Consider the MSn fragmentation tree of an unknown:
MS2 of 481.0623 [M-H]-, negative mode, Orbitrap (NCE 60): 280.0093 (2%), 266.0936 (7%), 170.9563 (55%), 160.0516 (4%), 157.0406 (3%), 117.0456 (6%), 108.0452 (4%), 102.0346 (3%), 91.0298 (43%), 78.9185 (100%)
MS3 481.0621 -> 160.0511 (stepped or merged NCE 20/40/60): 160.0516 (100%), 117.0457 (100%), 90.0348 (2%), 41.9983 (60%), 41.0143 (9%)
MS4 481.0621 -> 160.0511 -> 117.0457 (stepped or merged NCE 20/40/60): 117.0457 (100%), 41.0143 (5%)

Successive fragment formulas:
C21H18BrN6O3- -(C13H12BrN3O2)-> C8H6N3O- -(CHNO)-> C7H5N2-
1. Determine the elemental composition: C21H19BrN6O3
2. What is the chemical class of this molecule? Amino acids, peptides, and analogues
3. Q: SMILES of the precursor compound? NC(=O)c1nn(CC(=O)N2C(C(=O)Nc3cccc(Br)n3)CC3CC32)c2ccccc12
4. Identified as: Complement factor D-IN-1
